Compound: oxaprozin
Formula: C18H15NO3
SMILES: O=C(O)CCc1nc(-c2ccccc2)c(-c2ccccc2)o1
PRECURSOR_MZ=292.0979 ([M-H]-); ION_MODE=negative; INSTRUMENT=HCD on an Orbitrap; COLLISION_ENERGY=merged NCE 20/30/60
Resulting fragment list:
{102.034, 20}|{115.042, 4}|{117.034, 22}|{142.066, 12}|{145.065, 13}|{220.076, 100}|{230.097, 4}|{248.107, 47}|{292.097, 70}
